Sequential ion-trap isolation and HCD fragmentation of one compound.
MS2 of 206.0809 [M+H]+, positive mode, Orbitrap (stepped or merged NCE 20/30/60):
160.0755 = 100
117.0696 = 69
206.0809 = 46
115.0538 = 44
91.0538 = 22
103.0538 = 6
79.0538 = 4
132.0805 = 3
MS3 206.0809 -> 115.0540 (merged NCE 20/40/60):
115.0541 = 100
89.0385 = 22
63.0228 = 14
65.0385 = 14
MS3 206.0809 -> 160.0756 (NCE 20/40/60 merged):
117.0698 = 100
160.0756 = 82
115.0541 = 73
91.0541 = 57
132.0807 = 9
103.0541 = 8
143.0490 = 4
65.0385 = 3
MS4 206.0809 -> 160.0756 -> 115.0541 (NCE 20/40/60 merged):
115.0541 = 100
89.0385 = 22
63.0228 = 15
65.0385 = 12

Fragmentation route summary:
C11H12NO3+ -(C2H5NO3)-> C9H7+
C11H12NO3+ -(CH2O2)-> C10H10NO+ -(CH3NO)-> C9H7+
Formula: C11H11NO3
Smiles: O=C(O)C1(c2ccccc2)CNC(=O)C1
Name: 5-oxo-3-phenylpyrrolidine-3-carboxylic acid
